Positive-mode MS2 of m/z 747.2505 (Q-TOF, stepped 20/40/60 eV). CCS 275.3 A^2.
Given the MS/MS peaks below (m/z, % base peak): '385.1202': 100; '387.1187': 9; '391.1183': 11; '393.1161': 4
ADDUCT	[2M+Na]+
NEUTRAL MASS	362.1300
FORMULA	C18H22N2O4S
PRECURSOR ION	C36H44N4NaO8S2+
